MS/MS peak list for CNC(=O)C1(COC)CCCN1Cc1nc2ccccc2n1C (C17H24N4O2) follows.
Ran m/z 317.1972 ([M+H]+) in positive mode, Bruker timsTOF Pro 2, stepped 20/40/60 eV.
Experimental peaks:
strong (>30%): 114.092 [C6H12NO+] 145.076 [C9H9N2+] 258.160 [C15H20N3O+] 317.198 [C17H25N4O2+]
medium (5-30%): 82.065 [C5H8N+] 153.103 [C8H13N2O+] 185.129 [C9H17N2O2+] 286.156 [C16H20N3O2+]
CCS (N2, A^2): 175.1
